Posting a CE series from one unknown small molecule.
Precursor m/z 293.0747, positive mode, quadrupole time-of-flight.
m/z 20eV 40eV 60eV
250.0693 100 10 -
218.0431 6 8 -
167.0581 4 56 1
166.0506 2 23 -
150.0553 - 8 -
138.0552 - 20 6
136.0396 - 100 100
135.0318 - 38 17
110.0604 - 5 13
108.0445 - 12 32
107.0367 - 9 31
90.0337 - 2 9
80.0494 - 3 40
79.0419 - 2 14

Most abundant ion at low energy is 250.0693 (C10H11F3NO3+); at high energy it is 136.0396 (C7H6NO2+).
1. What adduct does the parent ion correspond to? [M+H]+
2. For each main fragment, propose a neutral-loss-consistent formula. 250.0693 C10H11F3NO3+, 138.0552 C7H8NO2+, 136.0396 C7H6NO2+, 135.0318 C7H5NO2+
3. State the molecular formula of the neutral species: C11H11F3N2O4
4. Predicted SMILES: COC(=O)c1ccc(NC(N)=O)c(OCC(F)(F)F)c1
5. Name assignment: methyl 4-(carbamoylamino)-3-(2,2,2-trifluoroethoxy)benzoate
